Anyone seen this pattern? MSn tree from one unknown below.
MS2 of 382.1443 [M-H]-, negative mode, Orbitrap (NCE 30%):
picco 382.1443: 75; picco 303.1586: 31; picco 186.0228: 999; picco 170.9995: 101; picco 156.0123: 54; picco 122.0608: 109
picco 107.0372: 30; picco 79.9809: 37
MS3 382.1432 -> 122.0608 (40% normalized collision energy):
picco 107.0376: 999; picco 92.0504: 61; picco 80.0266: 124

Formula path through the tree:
C17H24N3O5S- -(C10H16N2O4S)-> C7H8NO-
1. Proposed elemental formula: C17H25N3O5S
2. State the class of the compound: Benzenesulfonamides
3. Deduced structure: c1(C(=O)NCC2CCCN2CC=C)cc(S(N)(=O)=O)cc(OC)c1OC
4. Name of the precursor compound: Veralipride
